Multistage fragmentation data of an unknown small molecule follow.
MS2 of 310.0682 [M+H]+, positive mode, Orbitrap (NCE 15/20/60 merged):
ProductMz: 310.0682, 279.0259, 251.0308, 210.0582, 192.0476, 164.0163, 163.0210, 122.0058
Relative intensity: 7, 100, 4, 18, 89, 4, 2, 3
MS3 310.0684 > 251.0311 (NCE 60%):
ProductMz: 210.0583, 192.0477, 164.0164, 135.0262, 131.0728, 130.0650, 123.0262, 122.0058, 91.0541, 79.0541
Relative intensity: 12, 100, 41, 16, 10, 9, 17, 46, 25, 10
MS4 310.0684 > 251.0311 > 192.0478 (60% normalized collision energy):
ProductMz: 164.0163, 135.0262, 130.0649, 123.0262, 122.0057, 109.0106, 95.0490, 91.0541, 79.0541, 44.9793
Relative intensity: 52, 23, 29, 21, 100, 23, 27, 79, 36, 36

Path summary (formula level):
C13H16N3O2S2+ -(C2H5NO)-> C11H11N2OS2+ -(CHNS)-> C10H10NOS+
Q: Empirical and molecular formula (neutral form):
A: C13H15N3O2S2
Q: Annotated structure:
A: CNC(=O)CSc1nc2sc3c(c2c(=O)[nH]1)CCCC3
